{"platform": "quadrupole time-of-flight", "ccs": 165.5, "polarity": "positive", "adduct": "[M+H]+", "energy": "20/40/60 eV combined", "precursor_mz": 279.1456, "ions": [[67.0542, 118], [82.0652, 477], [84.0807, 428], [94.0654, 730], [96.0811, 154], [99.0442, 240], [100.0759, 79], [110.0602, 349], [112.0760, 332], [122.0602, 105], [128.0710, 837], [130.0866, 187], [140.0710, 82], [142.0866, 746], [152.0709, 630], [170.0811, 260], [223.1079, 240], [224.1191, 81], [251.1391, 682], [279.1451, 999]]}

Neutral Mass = 278.1379
Fragments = 142.0866 C7H12NO2+; 128.0710 C6H10NO2+; 94.0654 C6H8N+
Diagnostic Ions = 84.0807 = tetrahydropyridinium (piperidine type)
Formula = C13H18N4O3
Rdbe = 7
Groups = carboxylic acid; amide; piperidine
Smiles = O=C(O)C1CCCN(C(=O)Cn2cc(C3CC3)nn2)C1
